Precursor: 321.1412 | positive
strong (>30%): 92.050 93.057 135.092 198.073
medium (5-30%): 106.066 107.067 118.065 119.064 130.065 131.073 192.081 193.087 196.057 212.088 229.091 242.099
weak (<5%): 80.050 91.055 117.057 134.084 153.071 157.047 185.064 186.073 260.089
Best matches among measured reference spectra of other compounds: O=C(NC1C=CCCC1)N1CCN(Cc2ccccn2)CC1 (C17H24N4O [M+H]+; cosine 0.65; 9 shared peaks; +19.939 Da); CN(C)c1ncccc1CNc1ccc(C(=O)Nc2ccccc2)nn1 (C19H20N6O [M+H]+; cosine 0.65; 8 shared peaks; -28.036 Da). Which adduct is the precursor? [M+H]+. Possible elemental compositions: C8H20F3N6O2P (+0.6 ppm), C17H18F2N2O2 (+0.9 ppm), C12H18F6N2O (+5.0 ppm), C15H17F5N2 (+8.5 ppm), C14H22F2N2O2S (-9.6 ppm); 47 CHNOPSFCl formulas within 10 ppm. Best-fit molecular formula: C17H18F2N2O2. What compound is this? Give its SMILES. FC(F)Oc1cccc(C2CN(Cc3ccccn3)CCO2)c1. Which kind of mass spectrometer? Bruker timsTOF Pro 2. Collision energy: 40 eV. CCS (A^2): 175.4.
